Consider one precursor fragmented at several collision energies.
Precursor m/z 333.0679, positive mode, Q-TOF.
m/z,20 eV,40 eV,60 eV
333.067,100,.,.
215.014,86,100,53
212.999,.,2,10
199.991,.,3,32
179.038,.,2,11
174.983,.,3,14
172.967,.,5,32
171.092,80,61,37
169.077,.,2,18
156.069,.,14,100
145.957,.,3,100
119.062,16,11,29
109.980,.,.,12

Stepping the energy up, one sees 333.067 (C16H15Cl2N4+) lose its lead to 145.957 (C5H2Cl2N+).
{"adduct": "[M+H]+", "formula": "C16H14Cl2N4", "smiles": "Clc1cnc(N2CCCC2c2nc3ccccc3[nH]2)c(Cl)c1", "name": "2-[1-(3,5-dichloropyridin-2-yl)pyrrolidin-2-yl]-1H-1,3-benzodiazole"}
